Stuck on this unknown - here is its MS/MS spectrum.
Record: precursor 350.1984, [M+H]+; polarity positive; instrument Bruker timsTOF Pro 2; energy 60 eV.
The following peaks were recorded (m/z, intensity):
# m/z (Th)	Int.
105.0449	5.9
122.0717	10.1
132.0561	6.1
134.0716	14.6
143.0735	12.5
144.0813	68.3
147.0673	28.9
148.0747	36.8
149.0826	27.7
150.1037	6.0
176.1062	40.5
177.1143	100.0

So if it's [M+H]+, the molecule itself is 350.1984 - 1.0073 = 349.1911 Da.
At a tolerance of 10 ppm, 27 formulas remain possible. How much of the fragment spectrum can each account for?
C17H24FN5O2 -0.8 ppm, 100%
C20H23N5O +2.5 ppm, 100%
C17H27N5OS -7.2 ppm, 100%
Rather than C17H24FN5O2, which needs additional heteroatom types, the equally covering C20H23N5O is selected (+2.5 ppm, RDBE 12).
Explaining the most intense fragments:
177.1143 C9H13N4+, loss of C11H11NO
150.1037 C8H12N3+, loss of C12H12N2O
149.0826 C7H9N4+, loss of C13H15NO
147.0673 C7H7N4+, loss of C13H17NO
144.0813 C10H10N+, loss of C10H14N4O
143.0735 C10H9N+, loss of C10H15N4O
134.0716 C7H8N3+, loss of C13H16N2O
132.0561 C7H6N3+, loss of C13H18N2O
122.0717 C6H8N3+, loss of C14H16N2O
These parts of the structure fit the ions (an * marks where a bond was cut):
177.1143 *N1CCc2nnc(NCC)cc2C1
149.0826 *Nc1cc2c(nn1)CCN(*)C2
147.0673 *Nc1cc2c(nn1)CCN(*)C2
144.0813 *Cn1c(C)cc2ccccc21
Best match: CCNc1cc2c(nn1)CCN(C(=O)Cn1c(C)cc3ccccc31)C2 [C20H23N5O]
